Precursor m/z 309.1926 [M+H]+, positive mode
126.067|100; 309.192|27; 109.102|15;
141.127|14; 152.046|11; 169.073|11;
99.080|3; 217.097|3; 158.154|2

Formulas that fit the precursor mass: C15H24N4O3 (+1.6 ppm), C14H28O7 (+5.9 ppm), C15H24F4N2 (-7.3 ppm), C12H28N4O3S (-9.4 ppm), C13H23F3N4O (+9.5 ppm); 14 CHNOPSFCl formulas within 10 ppm. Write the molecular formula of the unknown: C15H24N4O3. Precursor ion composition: C15H25N4O3+. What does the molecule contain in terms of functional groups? methoxy; urea; pyrimidine. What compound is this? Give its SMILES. CCC1(CC)C(NC(=O)Nc2ncncc2OC)CC1OC. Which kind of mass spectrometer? Bruker timsTOF Pro 2. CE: 20 eV. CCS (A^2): 176.8.
